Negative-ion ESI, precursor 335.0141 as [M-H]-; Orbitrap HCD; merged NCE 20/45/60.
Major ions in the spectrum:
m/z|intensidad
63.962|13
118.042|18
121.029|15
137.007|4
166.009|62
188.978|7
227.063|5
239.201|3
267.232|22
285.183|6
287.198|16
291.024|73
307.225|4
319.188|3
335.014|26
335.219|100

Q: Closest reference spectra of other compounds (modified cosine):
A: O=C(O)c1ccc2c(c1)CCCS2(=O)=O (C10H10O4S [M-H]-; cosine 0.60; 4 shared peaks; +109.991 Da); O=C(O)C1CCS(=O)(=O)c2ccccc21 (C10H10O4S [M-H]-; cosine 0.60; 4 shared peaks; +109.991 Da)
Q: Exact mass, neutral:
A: 336.0223
Q: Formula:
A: C16H13ClO4S
Q: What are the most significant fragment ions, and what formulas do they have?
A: 291.024 C15H12ClO2S-; 166.009 C8H6O2S-; 118.042 C8H6O-
Q: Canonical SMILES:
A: O=C(O)c1ccc(C=CS(=O)(=O)Cc2ccc(Cl)cc2)cc1
Q: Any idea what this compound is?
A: Recilisib
